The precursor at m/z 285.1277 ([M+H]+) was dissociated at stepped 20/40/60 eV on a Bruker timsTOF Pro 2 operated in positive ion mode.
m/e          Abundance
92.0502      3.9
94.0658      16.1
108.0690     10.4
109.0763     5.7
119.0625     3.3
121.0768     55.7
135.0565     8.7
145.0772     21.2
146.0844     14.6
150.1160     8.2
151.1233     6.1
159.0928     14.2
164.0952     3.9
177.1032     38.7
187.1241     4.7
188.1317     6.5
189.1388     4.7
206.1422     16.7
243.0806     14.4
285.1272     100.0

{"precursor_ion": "C13H21N2O3S+", "neutral_losses": "C3H6 (propene) to 243.0806", "formula": "C13H20N2O3S", "rdbe": "5", "groups": "amide, aniline nitrogen, benzene ring", "smiles": "CCCNc1ccccc1NC(=O)C(C)S(C)(=O)=O"}
